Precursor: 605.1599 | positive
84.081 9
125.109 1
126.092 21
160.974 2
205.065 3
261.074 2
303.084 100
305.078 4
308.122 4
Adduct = [2M+H]+
Neutral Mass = 302.0759
Formula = C12H18N2O3S2
Fragments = 126.092 C7H12NO+; 84.081 C5H10N+
Smiles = CC(=O)N1CCC(NS(=O)(=O)c2ccc(C)s2)CC1
Instrument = Bruker timsTOF Pro 2
Collision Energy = stepped 20/40/60 eV
Ccs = 223.0
